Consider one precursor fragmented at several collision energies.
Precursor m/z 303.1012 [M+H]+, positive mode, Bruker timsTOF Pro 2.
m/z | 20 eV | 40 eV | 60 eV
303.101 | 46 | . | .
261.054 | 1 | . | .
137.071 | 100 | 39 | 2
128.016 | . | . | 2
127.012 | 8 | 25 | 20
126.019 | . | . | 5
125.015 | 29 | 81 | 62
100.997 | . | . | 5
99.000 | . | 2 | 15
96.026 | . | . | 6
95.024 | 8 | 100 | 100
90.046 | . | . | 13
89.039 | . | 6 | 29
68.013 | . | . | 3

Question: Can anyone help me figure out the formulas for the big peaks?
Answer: 125.015 C7H6Cl+; 89.039 C7H5+
Question: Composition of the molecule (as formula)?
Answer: C15H15ClN4O
Question: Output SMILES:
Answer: CCCn1cc(-c2nc(Cc3ccccc3Cl)no2)cn1
